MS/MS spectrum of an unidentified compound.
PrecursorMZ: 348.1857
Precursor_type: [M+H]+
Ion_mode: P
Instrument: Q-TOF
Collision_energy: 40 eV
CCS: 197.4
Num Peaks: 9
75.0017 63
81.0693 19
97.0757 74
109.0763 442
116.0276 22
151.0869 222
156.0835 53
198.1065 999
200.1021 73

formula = C17H25N5OS
groups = amide; pyrazole
smiles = Cc1c(CCC(=O)Nc2nnc(CC3CCCCC3)s2)cnn1C
